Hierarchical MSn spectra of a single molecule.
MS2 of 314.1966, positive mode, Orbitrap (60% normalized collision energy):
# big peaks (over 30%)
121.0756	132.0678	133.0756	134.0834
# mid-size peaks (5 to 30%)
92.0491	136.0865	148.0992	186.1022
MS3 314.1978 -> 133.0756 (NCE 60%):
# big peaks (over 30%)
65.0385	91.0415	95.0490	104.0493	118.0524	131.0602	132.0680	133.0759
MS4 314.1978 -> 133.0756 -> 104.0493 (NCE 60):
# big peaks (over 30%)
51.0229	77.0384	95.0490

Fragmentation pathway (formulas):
C17H24N5O+ -(C9H15N3O)-> C8H9N2+ -(CH3N)-> C7H6N+
ADDUCT	[M+H]+
FORMULA	C17H23N5O
SMILES	c1(N2CCOC(C)C2)cc(CNc2ncc(C)c(C)n2)ccn1
